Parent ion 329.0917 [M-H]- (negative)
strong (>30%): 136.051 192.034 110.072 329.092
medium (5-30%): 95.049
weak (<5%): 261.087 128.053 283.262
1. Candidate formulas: C10H20F2N4O2S2 (-1.8 ppm), C15H15ClN6O (-1.8 ppm), C7H17Cl2FN10 (-2.7 ppm), C12H18ClF3N2O3 (+9.6 ppm); 75 CHNOPSFCl formulas within 10 ppm
2. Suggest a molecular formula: C15H15ClN6O
3. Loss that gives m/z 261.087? CH5ClO
4. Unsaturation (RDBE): 11
5. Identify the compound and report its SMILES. Cc1n[nH]c(C)c1NC(=O)Nc1ccn(-c2ccccc2Cl)n1
6. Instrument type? Bruker timsTOF Pro 2
7. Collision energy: stepped 20/40/60 eV
8. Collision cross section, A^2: 186.6
